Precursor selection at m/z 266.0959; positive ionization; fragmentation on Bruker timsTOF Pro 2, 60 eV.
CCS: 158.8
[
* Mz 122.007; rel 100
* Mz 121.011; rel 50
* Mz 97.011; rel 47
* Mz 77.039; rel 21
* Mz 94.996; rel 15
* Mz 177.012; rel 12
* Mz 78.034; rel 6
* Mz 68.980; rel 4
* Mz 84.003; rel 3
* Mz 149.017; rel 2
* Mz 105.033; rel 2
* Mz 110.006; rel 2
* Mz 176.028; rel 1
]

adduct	[M+H]+
candidate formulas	C12H15N3O2S (+0.5 ppm), C11H17ClFNO3 (+2.0 ppm), C7H15F4N3OS (+5.4 ppm), C13H16NO3P (+7.0 ppm), C12H12FN3O3 (+8.9 ppm); 23 CHNOPSFCl formulas within 10 ppm
formula	C12H15N3O2S
fragments	177.012 C8H5N2OS+; 84.003 C4H4S+; 78.034 C5H4N+
rdbe	7
smiles	CCN(CCO)C(=O)c1cc(-c2cccs2)n[nH]1
name	N-ethyl-N-(2-hydroxyethyl)-3-(thiophen-2-yl)-1H-pyrazole-5-carboxamide
